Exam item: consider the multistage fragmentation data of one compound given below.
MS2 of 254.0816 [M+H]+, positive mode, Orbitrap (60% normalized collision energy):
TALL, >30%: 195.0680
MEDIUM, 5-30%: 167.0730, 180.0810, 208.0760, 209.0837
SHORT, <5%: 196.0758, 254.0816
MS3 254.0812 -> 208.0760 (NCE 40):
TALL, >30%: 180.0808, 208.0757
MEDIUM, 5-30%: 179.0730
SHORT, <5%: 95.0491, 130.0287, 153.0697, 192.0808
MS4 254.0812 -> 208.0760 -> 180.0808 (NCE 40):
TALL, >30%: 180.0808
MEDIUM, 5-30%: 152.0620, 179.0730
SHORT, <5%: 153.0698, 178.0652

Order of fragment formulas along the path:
C15H12NO3+ -(CH2O2)-> C14H10NO+ -(CO)-> C13H10N+
1. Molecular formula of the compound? C15H11NO3
2. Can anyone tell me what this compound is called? Cridanimod
3. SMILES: c1ccc2c(c1)c(=O)c1ccccc1n2CC(=O)O
